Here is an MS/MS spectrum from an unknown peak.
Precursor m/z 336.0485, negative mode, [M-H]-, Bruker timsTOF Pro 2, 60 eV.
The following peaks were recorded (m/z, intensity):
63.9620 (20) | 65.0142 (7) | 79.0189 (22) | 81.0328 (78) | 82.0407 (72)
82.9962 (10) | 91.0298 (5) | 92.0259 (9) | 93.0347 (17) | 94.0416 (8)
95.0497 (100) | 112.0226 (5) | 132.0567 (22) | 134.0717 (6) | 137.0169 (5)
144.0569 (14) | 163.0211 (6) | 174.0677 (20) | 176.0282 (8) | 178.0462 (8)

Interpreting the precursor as [M-H]- gives M = 336.0485 + 1.0073, i.e. 337.0558 Da.
Mass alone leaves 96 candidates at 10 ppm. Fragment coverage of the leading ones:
C9H18F2NO6PS -0.8 ppm, 97%
C14H15N3O3S2 +0.9 ppm, 100%
C11H16FN3O4S2 -2.5 ppm, 100%
C9H10F3N7O2S -3.3 ppm, 100%
C12H20NO4PS2 -4.0 ppm, 97%
Candidate C14H15N3O3S2 preferred (+0.9 ppm, RDBE 9); candidates such as C11H16FN3O4S2 achieve the same coverage only with more heteroatom kinds.
Can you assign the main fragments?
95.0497 C6H7O-, loss of C8H7N3O2S2
93.0347 C6H5O-, loss of C8H9N3O2S2
82.9962 C4H3S-, loss of C10H11N3O3S
82.0407 C3H4N3-, loss of C11H10O3S2
81.0328 C5H5O-, loss of C9H9N3O2S2
79.0189 C5H3O-, loss of C9H11N3O2S2
63.9620 O2S-, loss of C14H14N3OS
Fragment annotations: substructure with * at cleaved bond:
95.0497 *c1cc(C)oc1C
93.0347 *c1cc(C)oc1C
82.9962 *c1ccsc1
82.0407 *Nc1ccnn1*
What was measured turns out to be Cc1cc(S(=O)(=O)Nc2ccnn2Cc2ccsc2)c(C)o1, i.e. C14H15N3O3S2.
